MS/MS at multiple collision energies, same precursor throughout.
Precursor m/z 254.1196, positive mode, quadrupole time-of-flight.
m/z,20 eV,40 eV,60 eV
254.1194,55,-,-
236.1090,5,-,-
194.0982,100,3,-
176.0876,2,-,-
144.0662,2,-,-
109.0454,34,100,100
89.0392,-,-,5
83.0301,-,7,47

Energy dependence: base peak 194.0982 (C11H13FNO+) at low CE -> 109.0454 (C7H6F+) at high CE.
{"adduct": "[M+H]+", "formula": "C13H16FNO3", "smiles": "COC(=O)C1CC(O)CN1Cc1cccc(F)c1"}
